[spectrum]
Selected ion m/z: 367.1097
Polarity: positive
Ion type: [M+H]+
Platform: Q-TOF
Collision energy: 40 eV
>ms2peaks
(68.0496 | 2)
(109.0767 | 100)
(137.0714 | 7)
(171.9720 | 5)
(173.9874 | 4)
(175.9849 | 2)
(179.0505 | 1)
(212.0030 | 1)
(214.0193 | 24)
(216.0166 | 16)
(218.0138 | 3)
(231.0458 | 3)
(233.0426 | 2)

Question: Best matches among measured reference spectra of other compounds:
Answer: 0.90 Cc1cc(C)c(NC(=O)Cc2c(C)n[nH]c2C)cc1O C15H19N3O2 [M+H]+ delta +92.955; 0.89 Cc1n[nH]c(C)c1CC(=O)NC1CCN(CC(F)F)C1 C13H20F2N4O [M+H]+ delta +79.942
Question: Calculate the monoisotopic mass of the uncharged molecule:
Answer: 366.1014
Question: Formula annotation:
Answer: C17H20Cl2N4O
Question: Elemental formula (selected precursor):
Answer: C17H21Cl2N4O+
Question: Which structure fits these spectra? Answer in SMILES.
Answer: Cc1nn(C)cc1CC(=O)NC1CCN(c2ccc(Cl)cc2Cl)C1
